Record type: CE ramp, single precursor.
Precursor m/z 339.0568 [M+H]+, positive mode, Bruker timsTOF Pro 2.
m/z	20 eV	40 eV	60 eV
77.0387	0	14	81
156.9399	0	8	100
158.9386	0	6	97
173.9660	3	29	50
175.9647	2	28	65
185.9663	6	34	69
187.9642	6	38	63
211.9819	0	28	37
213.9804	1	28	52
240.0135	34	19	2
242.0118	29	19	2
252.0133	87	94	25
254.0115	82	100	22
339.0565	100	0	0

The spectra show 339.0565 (C12H16BrN6O+) as the strongest signal at low energy, with 156.9399 (C4H2BrN2+) taking its place at high energy.
Which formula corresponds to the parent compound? C12H15BrN6O. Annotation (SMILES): OC1(Cn2ccnn2)CCCN(c2ncc(Br)cn2)C1.
